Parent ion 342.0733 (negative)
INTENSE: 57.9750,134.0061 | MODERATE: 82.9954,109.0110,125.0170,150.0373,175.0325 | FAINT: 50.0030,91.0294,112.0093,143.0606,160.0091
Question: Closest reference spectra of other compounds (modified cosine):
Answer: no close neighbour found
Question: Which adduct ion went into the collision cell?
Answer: [M-H]-
Question: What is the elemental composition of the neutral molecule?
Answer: C17H17N3OS2
Question: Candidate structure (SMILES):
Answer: c1ccc(C)c(NC(=O)C2=C(C)NC(=S)NC2c2cccs2)c1
Question: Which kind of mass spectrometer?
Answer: Orbitrap ID-X
Question: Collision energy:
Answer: NCE 60
